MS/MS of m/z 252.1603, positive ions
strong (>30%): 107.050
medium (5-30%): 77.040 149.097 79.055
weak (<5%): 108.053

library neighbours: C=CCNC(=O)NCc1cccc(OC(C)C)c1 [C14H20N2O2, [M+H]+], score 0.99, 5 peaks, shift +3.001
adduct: [M+H]+
candidate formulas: C7H21N7OS (+0.8 ppm), C11H22FNO4 (-1.0 ppm), C14H21NO3 (+3.5 ppm), C12H18FN5 (-6.4 ppm), C7H18FN7O2 (+9.6 ppm); 9 CHNOPSFCl formulas within 10 ppm
formula: C14H21NO3
fragments: 149.097 C10H13O+; 107.050 C7H7O+; 77.040 C6H5+
diagnostic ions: 77.040 = phenyl
name: 2-[methyl({[3-(propan-2-yloxy)phenyl]methyl})amino]propanoic acid
smiles: CC(C)Oc1cccc(CN(C)C(C)C(=O)O)c1
instrument: Bruker timsTOF Pro 2
collision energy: 40 eV
ccs: 163.4
